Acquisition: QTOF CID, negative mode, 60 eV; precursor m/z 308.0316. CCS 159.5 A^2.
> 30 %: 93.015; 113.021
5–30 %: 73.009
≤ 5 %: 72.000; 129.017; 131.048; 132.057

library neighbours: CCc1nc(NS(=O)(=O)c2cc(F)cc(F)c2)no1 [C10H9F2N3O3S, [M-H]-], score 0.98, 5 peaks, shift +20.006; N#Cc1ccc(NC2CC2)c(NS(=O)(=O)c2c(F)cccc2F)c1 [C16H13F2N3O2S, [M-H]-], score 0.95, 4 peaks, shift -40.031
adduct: [M-H]-
neutral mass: 309.0384
formula: C13H9F2N3O2S
precursor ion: C13H8F2N3O2S-
smiles: O=S(=O)(Nc1cccc2[nH]cnc12)c1cc(F)cc(F)c1
